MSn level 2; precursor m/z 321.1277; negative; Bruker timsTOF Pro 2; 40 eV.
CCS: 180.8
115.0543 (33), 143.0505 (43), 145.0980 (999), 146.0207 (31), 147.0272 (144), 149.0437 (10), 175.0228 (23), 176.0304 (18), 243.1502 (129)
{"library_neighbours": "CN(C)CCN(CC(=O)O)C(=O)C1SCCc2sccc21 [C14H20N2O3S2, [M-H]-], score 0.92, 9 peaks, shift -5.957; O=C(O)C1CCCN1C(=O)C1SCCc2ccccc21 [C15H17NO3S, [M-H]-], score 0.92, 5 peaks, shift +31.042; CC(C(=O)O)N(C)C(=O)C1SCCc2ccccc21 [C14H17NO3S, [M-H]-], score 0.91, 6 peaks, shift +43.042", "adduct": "[M-H]-", "neutral_mass": "322.1351", "candidate_formulas": "C16H22N2O3S (-0.4 ppm), C16H19F5O (-2.0 ppm), C17H15FN6 (+2.3 ppm), C9H22N8OS2 (-2.6 ppm), C9H22F3N4O3P (-9.9 ppm); 46 CHNOPSFCl formulas within 10 ppm", "formula": "C16H22N2O3S", "fragments": "243.1502 C15H19N2O-; 147.0272 C9H7S-; 145.0980 C6H13N2O2-; 143.0505 C10H7O-; 115.0543 C9H7-", "name": "2-[1-(3,4-dihydro-1H-2-benzothiopyran-1-yl)-N-[2-(dimethylamino)ethyl]formamido]acetic acid", "smiles": "CN(C)CCN(CC(=O)O)C(=O)C1SCCc2ccccc21"}
